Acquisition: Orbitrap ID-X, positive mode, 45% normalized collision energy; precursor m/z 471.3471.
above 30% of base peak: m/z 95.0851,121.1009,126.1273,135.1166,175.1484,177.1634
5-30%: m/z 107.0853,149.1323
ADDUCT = [M+H]+
CANDIDATE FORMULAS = C30H46O4 (+0.5 ppm), C25H47ClN4O2 (+2.3 ppm), C24H47N4O3P (+2.6 ppm), C25H46F4O3 (+3.2 ppm); 24 CHNOPSFCl formulas within 5 ppm
FORMULA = C30H46O4
CLASS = Prenol lipids / Triterpenoids
NP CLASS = Terpenoids; Triterpenoids; Oleanane triterpenoids
GROUPS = carboxylic acid; ketone; alcohol
SMILES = CC1(C(=O)O)CCC2(C)CCC3(C)C(=CC(=O)C4C5(C)CCC(O)C(C)(C)C5CCC43C)C2C1
MAIN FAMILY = Fabaceae
